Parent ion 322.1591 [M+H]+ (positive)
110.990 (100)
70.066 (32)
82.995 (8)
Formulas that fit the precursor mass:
C16H23N3O2S (+2.3 ppm), C18H21F2NO2 (-6.9 ppm), C10H23ClF3N5O (-7.8 ppm), C11H21F2N7S (-9.0 ppm); 34 CHNOPSFCl formulas within 10 ppm
Which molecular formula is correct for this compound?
C16H23N3O2S
RDBE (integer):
7
Which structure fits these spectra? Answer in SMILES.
O=C(NCC1CCCN(C(=O)c2ccsc2)C1)C1CCCN1
Which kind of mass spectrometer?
Bruker timsTOF Pro 2
Collision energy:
60 eV
Collision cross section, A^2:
171.5
